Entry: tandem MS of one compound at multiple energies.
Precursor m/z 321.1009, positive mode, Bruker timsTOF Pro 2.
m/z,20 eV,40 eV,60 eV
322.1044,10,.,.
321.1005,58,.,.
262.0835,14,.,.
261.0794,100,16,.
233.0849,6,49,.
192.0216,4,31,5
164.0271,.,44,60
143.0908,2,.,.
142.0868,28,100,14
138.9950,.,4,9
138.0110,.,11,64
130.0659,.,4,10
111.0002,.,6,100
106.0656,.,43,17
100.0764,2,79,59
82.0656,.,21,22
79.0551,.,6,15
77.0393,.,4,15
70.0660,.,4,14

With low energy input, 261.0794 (C14H14ClN2O+) is the prominent product ion; with high energy input, 111.0002 (C6H4Cl+) is.
{"adduct": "[M+H]+", "fragments": "261.0794 C14H14ClN2O+; 233.0849 C13H14ClN2+; 192.0216 C10H7ClNO+; 164.0271 C9H7ClN+; 142.0868 C7H12NO2+; 130.0659 C9H8N+; 111.0002 C6H4Cl+; 106.0656 C7H8N+", "formula": "C16H17ClN2O3", "smiles": "O=C(O)CC1CCCN1Cc1cc(-c2ccc(Cl)cc2)no1"}
